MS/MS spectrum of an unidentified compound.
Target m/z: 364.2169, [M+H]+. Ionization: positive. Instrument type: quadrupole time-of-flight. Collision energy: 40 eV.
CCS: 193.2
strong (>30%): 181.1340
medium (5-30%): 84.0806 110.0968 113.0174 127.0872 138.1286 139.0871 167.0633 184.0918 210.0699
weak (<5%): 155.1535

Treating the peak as [M+H]+ leaves a neutral of 364.2169 - 1.0073 = 363.2096 Da.
formula_candidates=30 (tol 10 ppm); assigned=C18H29N5OS; error=+0.9 ppm; rdbe=7
Observed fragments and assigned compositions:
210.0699 C9H12N3OS+, loss of C9H18N2
184.0918 C8H14N3S+, loss of C10H16N2O
181.1340 C10H17N2O+, loss of C8H13N3S
167.0633 C8H11N2S+, loss of C10H19N3O
139.0871 C7H11N2O+, loss of C11H19N3S
138.1286 C9H16N+, loss of C9H14N4OS
127.0872 C6H11N2O+, loss of C12H19N3S
113.0174 C4H5N2S+, loss of C14H25N3O
84.0806 C5H10N+, loss of C13H20N4OS; tetrahydropyridinium (piperidine type)
Give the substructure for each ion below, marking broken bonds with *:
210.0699 *C(=O)NC1CCN(c2nccs2)CC1
184.0918 *NC1CCN(c2nccs2)CC1
181.1340 *C(=O)NC1CCN(C2CCC2)CC1
167.0633 *C1CCN(c2nccs2)CC1
In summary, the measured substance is O=C(NC1CCN(c2nccs2)CC1)NC1CCN(C2CCC2)CC1, of composition C18H29N5OS.
